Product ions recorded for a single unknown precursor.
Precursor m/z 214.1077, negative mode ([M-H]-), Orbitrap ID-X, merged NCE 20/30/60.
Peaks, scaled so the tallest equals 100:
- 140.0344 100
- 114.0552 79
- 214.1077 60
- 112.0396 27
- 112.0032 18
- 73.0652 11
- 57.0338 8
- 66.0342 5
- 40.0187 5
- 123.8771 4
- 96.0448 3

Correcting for [M-H]-, the parent compound comes out at 214.1077 + 1.0073 = 215.1150 Da.
2 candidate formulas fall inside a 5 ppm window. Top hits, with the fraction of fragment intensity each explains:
C11H18FNS +2.7 ppm, 4%
C10H17NO4 -3.6 ppm, 99%
Peak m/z 140.0344 is consistent with C6H6NO3-, a subformula of C10H17NO4 but not of C11H18FNS.
Best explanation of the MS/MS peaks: C10H17NO4 (-3.6 ppm, RDBE 3).
Assign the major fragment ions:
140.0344 C6H6NO3-, loss of C4H10O
114.0552 C5H8NO2-, loss of C5H8O2 (Boc group as isobutene + CO2)
112.0396 C5H6NO2-, loss of C5H10O2
112.0032 C4H2NO3-, loss of C6H14O
96.0448 C5H6NO-, loss of C5H10O3
73.0652 C4H9O-, loss of C6H7NO3
66.0342 C4H4N-, loss of C6H12O4
57.0338 C3H5O-, loss of C7H11NO3
40.0187 C2H2N-, loss of C8H14O4
Possible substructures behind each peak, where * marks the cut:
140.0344 *C(=O)N1CCCC1C(=O)O
114.0552 *N1CCCC1C(=O)O
112.0396 *N1CCCC1C(=O)O
73.0652 *OC(C)(C)C
The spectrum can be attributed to N-Boc-D-proline, C10H17NO4, C(C)(C)(C)OC(=O)N1CCCC1C(=O)O.
No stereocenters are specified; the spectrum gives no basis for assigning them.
